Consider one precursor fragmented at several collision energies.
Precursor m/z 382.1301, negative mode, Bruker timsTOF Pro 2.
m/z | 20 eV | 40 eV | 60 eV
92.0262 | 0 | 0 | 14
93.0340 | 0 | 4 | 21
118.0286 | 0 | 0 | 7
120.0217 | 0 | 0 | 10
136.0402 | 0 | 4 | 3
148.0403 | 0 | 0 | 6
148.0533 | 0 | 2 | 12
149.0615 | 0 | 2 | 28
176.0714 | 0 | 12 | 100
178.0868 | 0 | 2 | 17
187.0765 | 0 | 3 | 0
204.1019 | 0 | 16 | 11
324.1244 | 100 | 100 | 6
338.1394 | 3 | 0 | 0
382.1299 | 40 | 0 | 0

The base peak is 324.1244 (C19H18NO4-) when the collision energy is low and 176.0714 (C10H10NO2-) when it is high.
Q: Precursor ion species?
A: [M-H]-
Q: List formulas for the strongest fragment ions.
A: 324.1244 C19H18NO4-, 204.1019 C12H14NO2-, 178.0868 C10H12NO2-, 176.0714 C10H10NO2-, 149.0615 C9H9O2-, 148.0533 C9H8O2-, 120.0217 C7H4O2-, 93.0340 C6H5O-
Q: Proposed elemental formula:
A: C21H21NO6
Q: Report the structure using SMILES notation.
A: O=C(O)COc1ccc(C(=O)N2CCCC2c2cccc3c2OCCO3)cc1
